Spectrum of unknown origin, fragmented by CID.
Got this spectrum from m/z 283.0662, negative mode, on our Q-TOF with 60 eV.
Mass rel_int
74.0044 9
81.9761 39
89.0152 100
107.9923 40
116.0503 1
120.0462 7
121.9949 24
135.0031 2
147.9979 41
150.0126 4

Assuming [M-H]-, what neutral mass results? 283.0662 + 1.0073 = 284.0735 Da.
Within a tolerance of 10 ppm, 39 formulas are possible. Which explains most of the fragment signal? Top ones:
C14H12N4OS +1.0 ppm, 100%
C13H14ClFN2O2 +2.4 ppm, 100%
C11H13FN4O2S -3.0 ppm, 100%
Rather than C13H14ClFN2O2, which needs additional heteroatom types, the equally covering C14H12N4OS is selected (+1.0 ppm, RDBE 11).
Here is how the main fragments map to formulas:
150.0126 C6H4N3S-, loss of C8H7NO
147.9979 C6H2N3S-, loss of C8H9NO
120.0462 C7H6NO-, loss of C7H5N3S
Conclusion: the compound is NC(=O)c1ccc(CNc2ncnc3sccc23)cc1, formula C14H12N4OS.
